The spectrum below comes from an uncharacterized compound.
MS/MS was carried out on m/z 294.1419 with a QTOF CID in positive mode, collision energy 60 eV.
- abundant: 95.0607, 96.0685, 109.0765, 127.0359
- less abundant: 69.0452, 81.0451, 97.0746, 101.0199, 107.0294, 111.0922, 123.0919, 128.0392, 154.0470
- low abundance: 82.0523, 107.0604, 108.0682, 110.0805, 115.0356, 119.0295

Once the [M+H]+ adduct is accounted for, M = 294.1419 - 1.0073 = 293.1346 Da.
Of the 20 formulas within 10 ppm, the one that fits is C15H17F2N3O (+2.2 ppm, RDBE 8).
Fragment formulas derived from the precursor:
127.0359 C7H5F2+, loss of C8H13N3O
123.0919 C7H11N2+, loss of C8H7F2NO
111.0922 C6H11N2+, loss of C9H7F2NO
109.0765 C6H9N2+, loss of C9H9F2NO
96.0685 C5H8N2+, loss of C10H10F2NO
95.0607 C5H7N2+, loss of C10H11F2NO
69.0452 C3H5N2+, loss of C12H13F2NO
Fragment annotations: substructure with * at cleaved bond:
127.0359 *Cc1cc(F)cc(F)c1
123.0919 *Cn1ccnc1C(C)C
111.0922 *n1ccnc1C(C)C
109.0765 *n1ccnc1C(C)C
It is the C15H17F2N3O compound drawn as CC(C)c1nccn1CC(=O)NCc1cc(F)cc(F)c1.
